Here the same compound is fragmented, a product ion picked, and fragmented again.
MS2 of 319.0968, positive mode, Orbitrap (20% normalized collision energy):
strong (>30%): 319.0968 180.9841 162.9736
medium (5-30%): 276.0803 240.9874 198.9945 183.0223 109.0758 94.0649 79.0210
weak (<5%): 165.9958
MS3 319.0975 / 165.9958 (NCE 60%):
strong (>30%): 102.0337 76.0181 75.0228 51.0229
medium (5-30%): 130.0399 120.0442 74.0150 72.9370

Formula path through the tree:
C13H15N6O2S+, minus C6H11N5 gives C7H4NO2S+
ADDUCT	[M+H]+
FORMULA	C13H14N6O2S
SMILES	N#Cc1ccc(S(=O)(=O)NC2CCc3nnnn3CC2)cc1
